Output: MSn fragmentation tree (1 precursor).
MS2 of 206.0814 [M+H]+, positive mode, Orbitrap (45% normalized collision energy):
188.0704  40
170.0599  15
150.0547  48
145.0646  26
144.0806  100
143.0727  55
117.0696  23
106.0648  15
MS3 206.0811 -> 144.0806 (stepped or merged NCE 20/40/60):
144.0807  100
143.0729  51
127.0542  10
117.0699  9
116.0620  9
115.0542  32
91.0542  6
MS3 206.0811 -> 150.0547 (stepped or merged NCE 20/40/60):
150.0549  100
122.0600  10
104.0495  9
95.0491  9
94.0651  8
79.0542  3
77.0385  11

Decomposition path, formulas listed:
C11H12NO3+ -(CH2O3)-> C10H10N+
C11H12NO3+ -(C3H4O)-> C8H8NO2+
{"formula": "C11H11NO3", "smiles": "O=C1CCCc2cc(C(=O)O)ccc2N1"}
